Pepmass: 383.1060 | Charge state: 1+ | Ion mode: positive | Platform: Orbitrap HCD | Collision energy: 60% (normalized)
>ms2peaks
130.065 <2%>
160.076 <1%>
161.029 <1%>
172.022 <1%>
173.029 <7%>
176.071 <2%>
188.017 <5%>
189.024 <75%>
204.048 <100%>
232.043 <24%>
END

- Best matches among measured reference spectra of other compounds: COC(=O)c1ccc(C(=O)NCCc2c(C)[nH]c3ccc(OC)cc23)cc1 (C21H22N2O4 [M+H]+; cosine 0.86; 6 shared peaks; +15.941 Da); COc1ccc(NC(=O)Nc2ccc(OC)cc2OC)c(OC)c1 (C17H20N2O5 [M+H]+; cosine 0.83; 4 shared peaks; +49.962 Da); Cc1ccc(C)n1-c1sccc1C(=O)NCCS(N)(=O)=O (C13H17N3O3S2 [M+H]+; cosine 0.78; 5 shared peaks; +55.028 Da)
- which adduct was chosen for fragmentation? [M+H]+
- Candidate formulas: C20H18N2O4S (0.0 ppm), C13H13ClF2N10 (+1.6 ppm), C9H21ClF2N6O4S (-3.8 ppm), C14H21Cl2F5N2 (-3.9 ppm), C18H23O5PS (-4.3 ppm); 86 CHNOPSFCl formulas within 5 ppm
- Write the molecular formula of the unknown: C20H18N2O4S
- Sum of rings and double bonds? 13
- Tentative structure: COc1cccc2c(SCC(=O)Nc3ccc4c(c3)OCCO4)nccc12
